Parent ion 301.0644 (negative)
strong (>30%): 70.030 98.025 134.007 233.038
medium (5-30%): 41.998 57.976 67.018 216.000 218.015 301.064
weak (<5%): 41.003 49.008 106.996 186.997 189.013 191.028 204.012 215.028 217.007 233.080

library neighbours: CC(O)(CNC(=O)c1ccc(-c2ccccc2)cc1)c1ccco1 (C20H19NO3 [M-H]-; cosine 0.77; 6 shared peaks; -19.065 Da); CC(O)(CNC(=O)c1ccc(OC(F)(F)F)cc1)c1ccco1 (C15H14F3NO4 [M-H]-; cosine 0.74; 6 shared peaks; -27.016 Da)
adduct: [M-H]-
candidate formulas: C9H15N6O2PS (+0.6 ppm), C13H16FO5P (-0.9 ppm), C15H14N2O3S (-2.8 ppm), C16H15O4P (+2.9 ppm), C15H17ClF2S (+3.0 ppm); 28 CHNOPSFCl formulas within 5 ppm
formula: C15H14N2O3S
fragments: 233.038 C11H9N2O2S-, 134.007 C7H4NS-, 98.025 C4H4NO2-
diagnostic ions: 41.998 = cyanate
smiles: CC(O)(CNC(=O)c1ccc2ncsc2c1)c1ccco1
instrument: Orbitrap ID-X, MSn scans merged into one pseudo-MS2
collision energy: stepped or merged NCE 20/30/40/60
